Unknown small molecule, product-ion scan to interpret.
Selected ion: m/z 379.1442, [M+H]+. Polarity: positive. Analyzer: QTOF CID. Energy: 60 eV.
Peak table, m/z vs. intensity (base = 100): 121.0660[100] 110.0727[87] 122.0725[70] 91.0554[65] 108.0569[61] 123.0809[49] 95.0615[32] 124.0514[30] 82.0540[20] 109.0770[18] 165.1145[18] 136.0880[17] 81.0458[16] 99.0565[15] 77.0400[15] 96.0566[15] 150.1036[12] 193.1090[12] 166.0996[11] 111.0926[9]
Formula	C17H22N4O4S
Smiles	COc1cccc(CS(=O)(=O)NC2CCCN(c3ccnn3C)C2=O)c1
